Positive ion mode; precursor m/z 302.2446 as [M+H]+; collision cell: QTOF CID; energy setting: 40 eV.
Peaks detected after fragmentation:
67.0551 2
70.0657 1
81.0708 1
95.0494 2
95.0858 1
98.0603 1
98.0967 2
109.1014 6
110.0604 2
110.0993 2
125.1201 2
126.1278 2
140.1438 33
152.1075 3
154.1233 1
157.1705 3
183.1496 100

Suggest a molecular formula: C15H31N3O3. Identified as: 3-(1-hydroxy-4-methoxybutan-2-yl)-1-[(1,3,3-trimethylpiperidin-2-yl)methyl]urea. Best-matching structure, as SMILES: COCCC(CO)NC(=O)NCC1N(C)CCCC1(C)C.
